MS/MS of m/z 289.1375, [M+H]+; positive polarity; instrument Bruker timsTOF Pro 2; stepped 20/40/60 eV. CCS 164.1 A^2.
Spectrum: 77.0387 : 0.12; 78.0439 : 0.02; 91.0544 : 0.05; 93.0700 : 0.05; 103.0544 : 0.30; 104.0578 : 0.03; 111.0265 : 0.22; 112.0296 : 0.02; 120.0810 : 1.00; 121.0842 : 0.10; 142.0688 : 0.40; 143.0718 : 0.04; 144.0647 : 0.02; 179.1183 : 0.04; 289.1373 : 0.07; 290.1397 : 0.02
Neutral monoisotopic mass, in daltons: 288.1296
Calculated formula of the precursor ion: C16H21N2OS+
Peak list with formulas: 142.0688 C7H12NS+, 120.0810 C8H10N+, 103.0544 C8H7+
What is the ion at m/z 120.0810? C8H10N+
Interpret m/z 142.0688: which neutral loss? C9H9NO
Empirical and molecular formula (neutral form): C16H20N2OS
Note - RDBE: 8
Structure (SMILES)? CN(CCc1cccs1)C(=O)C(N)Cc1ccccc1
